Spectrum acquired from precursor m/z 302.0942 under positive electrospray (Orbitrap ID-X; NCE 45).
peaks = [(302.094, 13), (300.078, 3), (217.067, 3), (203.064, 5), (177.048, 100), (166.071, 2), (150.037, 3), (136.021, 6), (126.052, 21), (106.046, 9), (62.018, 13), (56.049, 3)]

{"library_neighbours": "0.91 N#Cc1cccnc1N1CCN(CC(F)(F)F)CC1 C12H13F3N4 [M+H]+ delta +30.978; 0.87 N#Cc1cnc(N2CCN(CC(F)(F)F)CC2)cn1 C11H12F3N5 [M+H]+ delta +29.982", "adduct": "[M+H]+", "candidate_formulas": "C17H16ClNO2 (-0.1 ppm), C13H14F3N3S (+2.9 ppm), C11H16F4NO2P (+4.8 ppm); 20 CHNOPSFCl formulas within 5 ppm", "formula": "C13H14F3N3S", "smiles": "FC(F)(F)CN1CCN(c2nsc3ccccc23)CC1"}
